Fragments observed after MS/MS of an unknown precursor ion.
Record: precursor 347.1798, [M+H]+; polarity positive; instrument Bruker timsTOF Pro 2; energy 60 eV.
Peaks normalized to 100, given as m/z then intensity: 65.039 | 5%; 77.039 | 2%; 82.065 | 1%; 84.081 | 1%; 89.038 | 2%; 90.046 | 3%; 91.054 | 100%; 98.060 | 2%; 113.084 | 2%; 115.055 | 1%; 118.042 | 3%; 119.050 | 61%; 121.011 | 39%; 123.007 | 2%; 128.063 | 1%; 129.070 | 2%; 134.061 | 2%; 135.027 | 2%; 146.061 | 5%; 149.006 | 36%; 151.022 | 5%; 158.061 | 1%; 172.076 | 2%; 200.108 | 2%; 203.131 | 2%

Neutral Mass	346.1715
Formula	C19H26N2O2S
Smiles	O=C1NCCCCC1SCc1cccc(C(=O)N2CCCCC2)c1
